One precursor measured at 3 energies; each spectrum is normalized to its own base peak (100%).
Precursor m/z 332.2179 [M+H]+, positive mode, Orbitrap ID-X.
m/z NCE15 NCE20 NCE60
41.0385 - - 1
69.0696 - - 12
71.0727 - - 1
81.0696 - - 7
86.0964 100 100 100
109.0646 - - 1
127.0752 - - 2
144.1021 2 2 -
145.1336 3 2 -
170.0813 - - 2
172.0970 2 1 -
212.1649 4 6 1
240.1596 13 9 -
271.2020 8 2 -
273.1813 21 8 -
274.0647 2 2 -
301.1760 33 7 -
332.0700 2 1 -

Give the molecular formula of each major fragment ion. 301.1760 C14H25N2O5+; 273.1813 C13H25N2O4+; 240.1596 C13H22NO3+; 86.0964 C5H12N+; 69.0696 C5H9+. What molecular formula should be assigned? C15H29N3O5. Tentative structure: CNC(=O)C(NC(=O)C(CC(C)C)C(O)C(=O)NO)C(C)(C)C. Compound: Marimastat.
